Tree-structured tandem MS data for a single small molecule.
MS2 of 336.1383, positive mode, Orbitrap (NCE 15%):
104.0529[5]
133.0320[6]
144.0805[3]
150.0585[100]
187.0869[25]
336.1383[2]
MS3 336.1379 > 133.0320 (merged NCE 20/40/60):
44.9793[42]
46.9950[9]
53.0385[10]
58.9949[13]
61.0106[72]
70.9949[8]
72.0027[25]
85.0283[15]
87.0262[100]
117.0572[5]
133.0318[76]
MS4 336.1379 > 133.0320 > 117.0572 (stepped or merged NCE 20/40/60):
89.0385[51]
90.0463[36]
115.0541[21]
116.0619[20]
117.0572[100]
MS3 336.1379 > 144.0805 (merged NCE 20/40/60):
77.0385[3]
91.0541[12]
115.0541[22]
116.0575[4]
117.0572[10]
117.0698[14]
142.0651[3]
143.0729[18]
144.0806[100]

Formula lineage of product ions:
C16H22N3O3S+ -(C11H13N3O)-> C5H9O2S+
C16H22N3O3S+ -(C6H12N2O3S)-> C10H10N+
{"adduct": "[M+H]+", "formula": "C16H21N3O3S", "smiles": "CSCCC(NC(=O)NCCc1c[nH]c2ccccc12)C(=O)O"}
